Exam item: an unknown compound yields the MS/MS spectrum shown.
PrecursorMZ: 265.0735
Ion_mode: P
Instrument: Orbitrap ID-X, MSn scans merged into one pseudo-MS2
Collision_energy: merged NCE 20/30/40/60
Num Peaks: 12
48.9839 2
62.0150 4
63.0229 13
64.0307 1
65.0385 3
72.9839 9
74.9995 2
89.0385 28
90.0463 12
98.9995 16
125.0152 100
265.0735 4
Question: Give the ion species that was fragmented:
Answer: [M+H]+
Question: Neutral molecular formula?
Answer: C13H13ClN2O2
Question: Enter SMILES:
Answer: Cc1nn(Cc2ccc(Cl)cc2)c(C)c1C(=O)O
